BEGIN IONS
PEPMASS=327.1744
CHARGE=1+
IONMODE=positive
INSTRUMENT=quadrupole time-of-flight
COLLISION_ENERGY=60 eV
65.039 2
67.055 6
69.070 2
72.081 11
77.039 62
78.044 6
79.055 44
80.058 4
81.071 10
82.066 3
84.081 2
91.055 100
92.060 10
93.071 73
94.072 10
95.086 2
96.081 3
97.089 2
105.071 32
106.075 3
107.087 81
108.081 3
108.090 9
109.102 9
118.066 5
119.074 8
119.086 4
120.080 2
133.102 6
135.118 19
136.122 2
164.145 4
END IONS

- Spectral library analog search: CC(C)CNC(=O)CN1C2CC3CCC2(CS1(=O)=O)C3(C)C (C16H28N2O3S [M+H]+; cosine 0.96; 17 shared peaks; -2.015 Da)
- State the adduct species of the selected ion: [M+H]+
- Molecular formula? C16H26N2O3S
- Write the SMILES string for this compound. CN(C(=O)CN1C2CC3CCC2(CS1(=O)=O)C3(C)C)C1CC1
